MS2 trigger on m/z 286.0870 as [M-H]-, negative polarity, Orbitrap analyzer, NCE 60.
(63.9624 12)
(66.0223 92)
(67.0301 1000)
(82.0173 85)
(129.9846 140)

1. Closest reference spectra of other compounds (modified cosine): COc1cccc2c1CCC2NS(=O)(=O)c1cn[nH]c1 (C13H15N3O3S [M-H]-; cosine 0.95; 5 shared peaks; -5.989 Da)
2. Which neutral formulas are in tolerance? C11H14F5NO2 (-0.7 ppm), C11H17N3O4S (+1.0 ppm), C8H18FN3O5S (-2.9 ppm), C9H19FNO6P (+3.0 ppm), C12H13N7S (-3.6 ppm); 19 CHNOPSFCl formulas within 5 ppm
3. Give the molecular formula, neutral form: C11H17N3O4S
4. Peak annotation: 129.9846 C3H2N2O2S-, 67.0301 C3H3N2-, 66.0223 C3H2N2-
5. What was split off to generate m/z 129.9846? C8H14NO2
6. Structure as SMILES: O=S(=O)(NC1CCOC2(CCOC2)C1)c1cn[nH]c1
